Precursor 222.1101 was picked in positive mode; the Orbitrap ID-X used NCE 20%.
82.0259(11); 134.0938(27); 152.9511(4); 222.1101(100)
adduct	[M+Na]+
formula	C10H17NO3
class	Carboxylic acids and derivatives
smiles	CC(=O)NC1(C(=O)O)CCC(C)CC1
